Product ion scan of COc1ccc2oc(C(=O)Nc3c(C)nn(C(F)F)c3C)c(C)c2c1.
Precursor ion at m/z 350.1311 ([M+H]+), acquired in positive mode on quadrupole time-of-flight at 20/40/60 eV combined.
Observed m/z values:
{90.0469, 4} {118.0419, 7} {133.0656, 23} {188.0644, 3} {189.0556, 69} {284.1159, 3} {330.1251, 3} {350.1324, 100}
CCS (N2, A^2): 188.3
